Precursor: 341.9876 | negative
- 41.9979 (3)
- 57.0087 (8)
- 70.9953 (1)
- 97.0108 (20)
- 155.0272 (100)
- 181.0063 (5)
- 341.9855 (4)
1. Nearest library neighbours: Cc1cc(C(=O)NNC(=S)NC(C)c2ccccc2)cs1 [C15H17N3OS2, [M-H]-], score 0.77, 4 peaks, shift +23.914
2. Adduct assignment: [M-H]-
3. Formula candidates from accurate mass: C13H11Cl2N3O2S (-0.1 ppm), C9H14NO7PS2 (-0.2 ppm), C9HClF3N9O (+1.2 ppm), C15H4F2N3O3P (-2.8 ppm); 55 CHNOPSFCl formulas within 5 ppm
4. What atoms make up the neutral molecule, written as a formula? C13H11Cl2N3O2S
5. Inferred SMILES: C(=O)(NNC(=O)Nc1ccc(Cl)c(Cl)c1)c1sccc1C
6. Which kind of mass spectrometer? Orbitrap ID-X
7. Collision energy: merged NCE 15/20/60
